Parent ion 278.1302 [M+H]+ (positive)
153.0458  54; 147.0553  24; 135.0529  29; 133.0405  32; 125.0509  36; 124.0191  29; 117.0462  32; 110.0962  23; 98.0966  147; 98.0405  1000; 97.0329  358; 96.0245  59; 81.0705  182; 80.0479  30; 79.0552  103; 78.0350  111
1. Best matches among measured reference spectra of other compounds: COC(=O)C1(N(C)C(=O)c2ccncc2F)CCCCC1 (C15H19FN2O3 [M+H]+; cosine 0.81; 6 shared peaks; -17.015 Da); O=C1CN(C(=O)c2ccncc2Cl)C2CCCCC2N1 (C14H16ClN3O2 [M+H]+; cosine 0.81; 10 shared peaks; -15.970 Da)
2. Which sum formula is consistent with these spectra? C14H16FN3O2
3. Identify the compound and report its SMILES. O=C1CN(C(=O)c2ccncc2F)C2CCCCC2N1
4. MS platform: Bruker timsTOF Pro 2
5. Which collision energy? 60 eV
6. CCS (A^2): 244.1
